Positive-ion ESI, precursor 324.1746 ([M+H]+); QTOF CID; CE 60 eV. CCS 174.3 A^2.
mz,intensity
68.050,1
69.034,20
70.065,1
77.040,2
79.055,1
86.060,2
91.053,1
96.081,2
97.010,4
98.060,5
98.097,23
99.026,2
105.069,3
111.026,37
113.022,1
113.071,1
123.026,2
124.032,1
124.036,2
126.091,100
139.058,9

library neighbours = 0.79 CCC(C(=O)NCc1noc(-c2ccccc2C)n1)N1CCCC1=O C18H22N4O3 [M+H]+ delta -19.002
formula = C16H25N3O2S
smiles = Cc1ccc(CC(C)NC(=O)NC(C)CN2CCCC2=O)s1
